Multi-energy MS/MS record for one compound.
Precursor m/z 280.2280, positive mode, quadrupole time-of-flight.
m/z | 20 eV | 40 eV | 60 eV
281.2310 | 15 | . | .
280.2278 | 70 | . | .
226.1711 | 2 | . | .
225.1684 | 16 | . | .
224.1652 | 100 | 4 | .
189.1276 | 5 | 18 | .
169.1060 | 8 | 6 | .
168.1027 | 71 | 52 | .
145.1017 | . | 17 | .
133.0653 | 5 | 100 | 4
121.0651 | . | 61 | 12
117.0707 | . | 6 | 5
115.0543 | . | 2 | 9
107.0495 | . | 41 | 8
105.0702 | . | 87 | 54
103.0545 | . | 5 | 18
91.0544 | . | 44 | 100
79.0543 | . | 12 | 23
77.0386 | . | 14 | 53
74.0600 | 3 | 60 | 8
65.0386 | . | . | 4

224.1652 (C13H22NO2+) is most intense at low collision energy but is overtaken by 91.0544 (C7H7+) at high collision energy.
{"adduct": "[M+H]+", "fragments": "224.1652 C13H22NO2+, 189.1276 C13H17O+, 168.1027 C9H14NO2+, 145.1017 C11H13+, 133.0653 C9H9O+, 121.0651 C8H9O+, 107.0495 C7H7O+, 105.0702 C8H9+", "formula": "C17H29NO2", "name": "1-(tert-butylamino)-3-(2-tert-butylphenoxy)propan-2-ol", "smiles": "CC(C)(C)NCC(O)COc1ccccc1C(C)(C)C"}
